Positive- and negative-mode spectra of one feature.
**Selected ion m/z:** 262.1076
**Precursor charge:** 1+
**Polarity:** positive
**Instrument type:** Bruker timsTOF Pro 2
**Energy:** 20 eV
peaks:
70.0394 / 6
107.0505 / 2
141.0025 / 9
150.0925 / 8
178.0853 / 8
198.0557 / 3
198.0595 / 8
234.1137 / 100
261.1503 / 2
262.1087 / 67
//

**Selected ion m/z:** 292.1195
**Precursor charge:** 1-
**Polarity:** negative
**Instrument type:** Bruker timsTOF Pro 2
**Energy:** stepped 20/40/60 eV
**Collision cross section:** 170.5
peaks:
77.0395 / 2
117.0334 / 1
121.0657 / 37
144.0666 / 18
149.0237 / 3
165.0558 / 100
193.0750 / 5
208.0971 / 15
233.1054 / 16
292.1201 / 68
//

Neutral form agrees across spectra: 293.1265 from 262.1076 as [M+H-CH3OH]+; 293.1268 from 292.1195 as [M-H]-.
Formula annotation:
C15H19NO5
Fragment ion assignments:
from the [M-H]- precursor, 233.1054 C13H15NO3-; 208.0971 C11H14NO3-; 193.0750 C10H11NO3-; 144.0666 C6H10NO3-; 121.0657 C8H9O-
Q: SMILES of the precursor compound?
COC(C(=O)N1CCOC(CC(=O)O)C1)c1ccccc1
